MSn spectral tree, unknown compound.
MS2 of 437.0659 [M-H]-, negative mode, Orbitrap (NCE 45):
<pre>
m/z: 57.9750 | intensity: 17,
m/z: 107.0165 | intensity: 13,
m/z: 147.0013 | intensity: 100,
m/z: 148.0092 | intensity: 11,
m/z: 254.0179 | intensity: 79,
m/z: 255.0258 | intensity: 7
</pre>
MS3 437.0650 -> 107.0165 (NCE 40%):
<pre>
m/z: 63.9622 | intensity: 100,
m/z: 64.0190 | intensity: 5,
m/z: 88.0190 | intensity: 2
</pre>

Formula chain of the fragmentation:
C19H21N2O4S3- -(C16H14N2O2S2)-> C3H7O2S-
Formula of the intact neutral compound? C19H22N2O4S3. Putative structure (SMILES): CCCS(=O)(=O)c1nc2ccc(NS(=O)(=O)Cc3cc(C)ccc3C)cc2s1. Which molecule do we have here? 1-(2,5-DIMETHYLPHENYL)-N-[2-(PROPANE-1-SULFONYL)-1,3-BENZOTHIAZOL-6-YL]METHANESULFONAMIDE.
